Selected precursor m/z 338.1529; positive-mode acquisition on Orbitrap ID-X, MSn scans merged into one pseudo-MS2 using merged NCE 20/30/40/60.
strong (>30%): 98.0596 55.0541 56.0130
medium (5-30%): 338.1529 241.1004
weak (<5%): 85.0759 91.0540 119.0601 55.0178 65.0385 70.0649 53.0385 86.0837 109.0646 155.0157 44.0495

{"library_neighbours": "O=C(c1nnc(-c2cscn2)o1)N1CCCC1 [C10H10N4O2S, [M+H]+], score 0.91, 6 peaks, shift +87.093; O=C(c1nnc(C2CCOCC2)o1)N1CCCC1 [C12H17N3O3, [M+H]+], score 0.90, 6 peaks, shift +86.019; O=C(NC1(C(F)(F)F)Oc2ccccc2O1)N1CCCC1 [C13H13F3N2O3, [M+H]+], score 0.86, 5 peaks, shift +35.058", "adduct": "[M+H]+", "formula": "C16H23N3O3S", "precursor_ion": "C16H24N3O3S+", "fragments": "98.0596 C5H8NO+, 56.0130 C2H2NO+, 55.0541 C4H7+", "diagnostic_ions": "70.0649 = pyrrolinium (proline/pyrrolidine immonium)", "smiles": "Cc1ccc(S(=O)(=O)N2CCN(C(=O)N3CCCC3)CC2)cc1"}
